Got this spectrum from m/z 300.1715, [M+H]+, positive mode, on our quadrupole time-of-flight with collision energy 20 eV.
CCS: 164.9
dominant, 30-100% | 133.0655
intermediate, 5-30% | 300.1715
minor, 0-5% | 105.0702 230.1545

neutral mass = 299.1634
formula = C17H21N3O2
fragments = 133.0655 C9H9O+
groups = amide; benzene ring
smiles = CCc1ccccc1C(=O)N1CCCCCC1c1ncon1
name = 1-(2-ethylbenzoyl)-2-(1,2,4-oxadiazol-3-yl)azepane
